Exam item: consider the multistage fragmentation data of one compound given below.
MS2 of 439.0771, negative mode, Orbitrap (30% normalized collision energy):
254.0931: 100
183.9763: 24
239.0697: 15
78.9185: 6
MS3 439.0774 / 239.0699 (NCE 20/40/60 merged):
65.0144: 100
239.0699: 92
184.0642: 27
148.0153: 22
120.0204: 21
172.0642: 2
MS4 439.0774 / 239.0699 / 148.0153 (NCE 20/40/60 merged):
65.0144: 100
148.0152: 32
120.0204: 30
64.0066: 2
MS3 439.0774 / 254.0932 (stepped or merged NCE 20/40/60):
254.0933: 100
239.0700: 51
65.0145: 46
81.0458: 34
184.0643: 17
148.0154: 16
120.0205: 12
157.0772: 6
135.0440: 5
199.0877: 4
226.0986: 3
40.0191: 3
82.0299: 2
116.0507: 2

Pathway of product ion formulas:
C21H20BrN4O2-, minus C8H11BrN gives C13H9N3O2-
C21H20BrN4O2-, minus C7H8BrN gives C14H12N3O2-
ADDUCT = [M-H]-
FORMULA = C21H21BrN4O2
NAME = 2-[1-(3-benzyl-1H-pyrazol-5-yl)-N-methylformamido]-N-(4-bromo-2-methylphenyl)acetamide
SMILES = Cc1cc(Br)ccc1NC(=O)CN(C)C(=O)c1cc(Cc2ccccc2)[nH]n1
